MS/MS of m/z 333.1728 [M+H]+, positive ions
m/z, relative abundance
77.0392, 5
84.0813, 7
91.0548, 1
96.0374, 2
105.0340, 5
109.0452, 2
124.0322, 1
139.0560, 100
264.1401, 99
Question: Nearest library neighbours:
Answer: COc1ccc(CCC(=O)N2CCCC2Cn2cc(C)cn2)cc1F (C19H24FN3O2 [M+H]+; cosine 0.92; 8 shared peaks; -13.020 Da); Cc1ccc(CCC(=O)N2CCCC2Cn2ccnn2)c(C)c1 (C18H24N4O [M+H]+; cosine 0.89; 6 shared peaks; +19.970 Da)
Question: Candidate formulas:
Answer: C12H24F4N4S (-0.8 ppm), C17H21FN4O2 (+2.0 ppm), C17H29FOS2 (+3.4 ppm), C17H24N4OS (-4.7 ppm); 40 CHNOPSFCl formulas within 10 ppm
Question: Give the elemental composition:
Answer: C17H21FN4O2
Question: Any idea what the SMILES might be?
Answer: c1cnnn1CC1CCCN1C(=O)CCc1ccc(OC)c(F)c1
Question: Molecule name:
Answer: 3-(3-fluoro-4-methoxyphenyl)-1-[(2S)-2-[(1H-1,2,3-triazol-1-yl)methyl]pyrrolidin-1-yl]propan-1-one
Question: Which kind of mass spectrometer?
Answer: Bruker timsTOF Pro 2
Question: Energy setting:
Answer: 20/40/60 eV combined
Question: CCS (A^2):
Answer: 169.0
